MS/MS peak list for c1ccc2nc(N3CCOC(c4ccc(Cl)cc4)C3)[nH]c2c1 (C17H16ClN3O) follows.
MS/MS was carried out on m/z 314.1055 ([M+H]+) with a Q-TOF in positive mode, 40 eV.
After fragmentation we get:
mz,intensity,formula
314.106,8,C17H17ClN3O+
270.078,15,C15H13ClN3+
269.072,29,
268.064,8,C15H11ClN3+
253.053,13,C15H10ClN2+
242.061,27,
241.053,4,
160.087,100,C9H10N3+
158.072,6,C9H8N3+
133.077,8,
133.064,47,C9H9O+
132.059,7,
125.016,5,C7H6Cl+
119.061,41,C7H7N2+
118.054,8,
92.050,5,
